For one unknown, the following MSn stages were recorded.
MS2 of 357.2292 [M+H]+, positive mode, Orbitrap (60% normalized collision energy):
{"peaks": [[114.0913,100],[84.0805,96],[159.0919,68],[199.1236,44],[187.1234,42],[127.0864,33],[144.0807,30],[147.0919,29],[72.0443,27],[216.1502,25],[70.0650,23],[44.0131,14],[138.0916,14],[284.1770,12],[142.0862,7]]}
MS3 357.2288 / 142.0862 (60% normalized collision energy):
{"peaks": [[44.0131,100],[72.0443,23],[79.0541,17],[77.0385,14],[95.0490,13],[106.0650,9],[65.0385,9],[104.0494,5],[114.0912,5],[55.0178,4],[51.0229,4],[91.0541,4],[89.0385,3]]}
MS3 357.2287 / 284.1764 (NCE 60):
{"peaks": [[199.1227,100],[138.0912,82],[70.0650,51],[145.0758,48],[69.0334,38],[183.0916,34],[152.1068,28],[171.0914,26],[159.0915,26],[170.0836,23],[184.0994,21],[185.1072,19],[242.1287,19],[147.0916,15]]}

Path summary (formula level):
C20H29N4O2+, minus C13H17N3 gives C7H12NO2+
C20H29N4O2+, minus C3H7NO gives C17H22N3O+
Formula: C20H28N4O2
Name: N-ethyl-5-[3-(5-methyl-1H-1,3-benzodiazol-2-yl)piperidin-1-yl]-5-oxopentanamide
Smiles: CCNC(=O)CCCC(=O)N1CCCC(c2nc3ccc(C)cc3[nH]2)C1
